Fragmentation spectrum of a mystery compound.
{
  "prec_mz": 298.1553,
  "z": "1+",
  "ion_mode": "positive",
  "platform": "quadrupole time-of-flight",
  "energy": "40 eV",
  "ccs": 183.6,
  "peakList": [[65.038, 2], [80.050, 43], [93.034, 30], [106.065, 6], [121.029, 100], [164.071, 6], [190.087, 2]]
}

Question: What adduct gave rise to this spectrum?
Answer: [M+H]+
Question: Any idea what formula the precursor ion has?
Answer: C17H20N3O2+
Question: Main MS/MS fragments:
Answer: 164.071 C9H10NO2+, 121.029 C7H5O2+, 106.065 C7H8N+, 93.034 C6H5O+, 80.050 C5H6N+
Question: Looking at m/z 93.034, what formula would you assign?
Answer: C6H5O+
Question: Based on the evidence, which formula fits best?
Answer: C17H19N3O2
Question: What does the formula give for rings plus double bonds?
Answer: 10
Question: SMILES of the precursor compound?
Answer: O=C(c1cccc(O)c1)N1CCN(Cc2ccncc2)CC1
